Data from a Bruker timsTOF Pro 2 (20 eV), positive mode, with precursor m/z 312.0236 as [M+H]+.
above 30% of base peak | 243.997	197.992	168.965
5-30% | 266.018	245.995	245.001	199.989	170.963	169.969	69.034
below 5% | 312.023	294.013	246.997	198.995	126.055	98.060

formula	C13H14BrNO3
smiles	c1(Br)cccc(CN(CC(=O)O)C(=O)C2CC2)c1
